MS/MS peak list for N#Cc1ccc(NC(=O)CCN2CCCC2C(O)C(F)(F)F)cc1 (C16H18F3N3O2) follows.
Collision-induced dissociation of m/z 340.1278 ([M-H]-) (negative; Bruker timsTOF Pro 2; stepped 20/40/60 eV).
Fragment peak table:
strong (>30%): 117.0461 171.0565
medium (5-30%): 270.1256 340.1283
weak (<5%): 68.9960 98.0610
Collision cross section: 173.7
